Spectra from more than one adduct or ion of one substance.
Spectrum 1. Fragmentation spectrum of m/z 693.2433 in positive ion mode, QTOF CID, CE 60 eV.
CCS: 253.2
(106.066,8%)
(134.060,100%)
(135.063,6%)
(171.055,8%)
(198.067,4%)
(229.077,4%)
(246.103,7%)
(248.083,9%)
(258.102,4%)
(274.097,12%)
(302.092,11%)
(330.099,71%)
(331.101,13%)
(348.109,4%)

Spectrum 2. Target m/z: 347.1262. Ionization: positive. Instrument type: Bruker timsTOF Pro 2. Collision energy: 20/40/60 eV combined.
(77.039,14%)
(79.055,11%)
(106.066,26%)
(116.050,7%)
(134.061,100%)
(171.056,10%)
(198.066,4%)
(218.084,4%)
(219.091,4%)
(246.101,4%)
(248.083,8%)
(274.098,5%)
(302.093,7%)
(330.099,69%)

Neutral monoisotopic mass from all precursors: 346.1180 from 693.2433 as [2M+H]+; 346.1189 from 347.1262 as [M+H]+.
Q: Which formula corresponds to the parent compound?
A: C18H14N6O2
Q: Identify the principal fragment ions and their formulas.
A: from the [2M+H]+ precursor, 330.099 C18H12N5O2+, 134.060 C8H8NO+, 106.066 C7H8N+
Q: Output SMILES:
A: NC(=O)c1cccc(Cn2nnc3c(cnn3-c3ccccc3)c2=O)c1
Q: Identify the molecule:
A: 3-({4-oxo-7-phenyl-3H,4H,7H-pyrazolo[3,4-d][1,2,3]triazin-3-yl}methyl)benzamide
